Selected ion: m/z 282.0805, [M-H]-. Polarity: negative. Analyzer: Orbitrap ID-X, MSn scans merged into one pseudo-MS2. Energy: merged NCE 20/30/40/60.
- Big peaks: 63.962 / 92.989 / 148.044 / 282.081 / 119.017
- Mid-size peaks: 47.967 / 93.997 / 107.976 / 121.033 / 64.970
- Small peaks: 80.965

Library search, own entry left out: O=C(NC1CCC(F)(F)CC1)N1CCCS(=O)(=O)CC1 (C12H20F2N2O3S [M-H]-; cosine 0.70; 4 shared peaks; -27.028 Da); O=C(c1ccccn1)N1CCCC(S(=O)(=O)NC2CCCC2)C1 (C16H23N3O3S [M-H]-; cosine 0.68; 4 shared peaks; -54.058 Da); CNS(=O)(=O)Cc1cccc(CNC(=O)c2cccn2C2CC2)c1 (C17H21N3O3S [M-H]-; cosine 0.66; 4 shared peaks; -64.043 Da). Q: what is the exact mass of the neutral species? 283.0878. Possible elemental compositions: C13H17NO4S (-0.2 ppm), C16H14ClN3 (+0.5 ppm), C6H12ClF2N9 (+1.9 ppm), C10H18FNO5S (-4.2 ppm), C14H18FNS2 (+4.6 ppm); 14 CHNOPSFCl formulas within 5 ppm. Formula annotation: C13H17NO4S. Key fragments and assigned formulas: 148.044 C5H10NO2S-; 121.033 C4H9O2S-; 119.017 C4H7O2S-; 93.997 CH4NO2S-; 92.989 CH3NO2S-; 64.970 HO2S-; 63.962 O2S-; 47.967 OS-. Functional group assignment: carboxylic acid, sulfonamide, benzene ring. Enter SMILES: CN(Cc1ccc(C(=O)O)cc1)S(=O)(=O)CC1CC1.
